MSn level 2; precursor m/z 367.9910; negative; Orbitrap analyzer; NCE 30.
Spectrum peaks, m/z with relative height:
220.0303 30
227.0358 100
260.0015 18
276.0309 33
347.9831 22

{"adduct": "[M-H]-", "candidate_formulas": "C13H9FN3O5PS (-0.5 ppm), C10H8FNO13 (+0.8 ppm), C8H8ClF4N3O7 (-1.1 ppm), C14H7Cl2F2N5O (-3.5 ppm), C9H4ClF4N7O3 (-4.7 ppm); 76 CHNOPSFCl formulas within 5 ppm", "formula": "C14H7Cl2F2N5O", "rdbe": "12", "groups": "aniline nitrogen, benzene ring, pyrimidine, aryl fluoride, aryl chloride", "smiles": "O=c1c(Cl)c(Cl)cnn1-c1cc(Nc2c(F)cccc2F)ncn1"}
